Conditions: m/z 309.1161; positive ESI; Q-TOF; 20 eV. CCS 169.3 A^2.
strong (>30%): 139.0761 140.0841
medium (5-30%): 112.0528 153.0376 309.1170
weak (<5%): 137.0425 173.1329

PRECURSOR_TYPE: [M+H-H2O]+
Predicted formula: C16H22O5S
Inferred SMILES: Cc1ccc(S(=O)(=O)C2(C(=O)OCCO)CCCC2)cc1C
